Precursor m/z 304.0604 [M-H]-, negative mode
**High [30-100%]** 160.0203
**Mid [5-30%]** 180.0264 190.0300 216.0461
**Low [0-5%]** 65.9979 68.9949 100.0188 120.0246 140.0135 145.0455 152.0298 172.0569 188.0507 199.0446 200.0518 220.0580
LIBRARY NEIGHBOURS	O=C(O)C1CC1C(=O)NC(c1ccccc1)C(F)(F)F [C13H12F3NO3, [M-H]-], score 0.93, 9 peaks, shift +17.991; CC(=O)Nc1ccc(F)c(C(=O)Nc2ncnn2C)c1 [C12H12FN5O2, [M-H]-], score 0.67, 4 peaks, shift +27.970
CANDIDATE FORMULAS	C9H17ClFNO7 (-0.3 ppm), C13H11F4NO3 (+0.6 ppm), C11H13F6NS (+1.3 ppm), C12H16ClNO6 (+3.5 ppm), C19H7N5 (-8.1 ppm); 57 CHNOPSFCl formulas within 10 ppm
FORMULA	C13H11F4NO3
FRAGMENTS	216.0461 C12H7FNO2-; 188.0507 C11H7FNO-; 180.0264 C9H4F2NO-; 120.0246 C7H3FN-
SMILES	O=C(O)C1CC1C(=O)NC(c1ccc(F)cc1)C(F)(F)F
INSTRUMENT	Bruker timsTOF Pro 2
COLLISION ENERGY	40 eV
CCS	170.6
